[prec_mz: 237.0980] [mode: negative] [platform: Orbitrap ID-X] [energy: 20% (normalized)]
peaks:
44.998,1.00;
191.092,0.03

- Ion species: [M+HCOO]-
- Which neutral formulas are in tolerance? C8H16O5 (+0.1 ppm), C9H20S2 (-4.4 ppm)
- Formula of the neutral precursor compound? C8H16O5
- How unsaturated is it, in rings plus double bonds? 1
- Classification: Carbohydrates and carbohydrate conjugates
- Any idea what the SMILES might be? CC(O)CC1OCC(O)C(O)C1O
- Which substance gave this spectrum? Pro-xylane
